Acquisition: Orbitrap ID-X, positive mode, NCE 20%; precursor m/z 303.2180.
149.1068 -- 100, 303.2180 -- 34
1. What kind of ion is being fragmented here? [M+H]+
2. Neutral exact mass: 302.2107
3. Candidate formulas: C17H26N4O (+0.2 ppm), C17H34S2 (+1.8 ppm), C14H27FN4O2 (-3.6 ppm), C16H30O5 (+4.6 ppm); 5 CHNOPSFCl formulas within 5 ppm
4. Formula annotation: C17H26N4O
5. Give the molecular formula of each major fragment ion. 149.1068 C9H13N2+
6. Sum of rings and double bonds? 7
7. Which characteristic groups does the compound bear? amide; tertiary amine; piperazine; pyrazole
8. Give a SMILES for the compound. Cn1nc2c(c1CN1CCN(C(=O)C3CC3)CC1)CCCC2
